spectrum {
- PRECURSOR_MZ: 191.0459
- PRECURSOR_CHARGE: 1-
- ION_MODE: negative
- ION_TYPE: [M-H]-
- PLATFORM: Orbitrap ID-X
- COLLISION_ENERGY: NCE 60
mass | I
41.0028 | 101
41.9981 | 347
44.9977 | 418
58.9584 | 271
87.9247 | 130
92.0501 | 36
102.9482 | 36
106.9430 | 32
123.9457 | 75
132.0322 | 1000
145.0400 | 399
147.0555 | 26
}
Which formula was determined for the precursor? C9H7N2O3-
What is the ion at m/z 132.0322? C7H4N2O-
Losses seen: CH2O2 (formic acid (or H2O + CO)) to 145.0400
Substructure-indicative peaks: 41.9981 = cyanate
Anyone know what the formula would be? C9H8N2O3
Functional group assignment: carboxylic acid; benzene ring; pyrazole
What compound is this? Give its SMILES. O=C(O)Cn1[nH]c2ccccc2c1=O
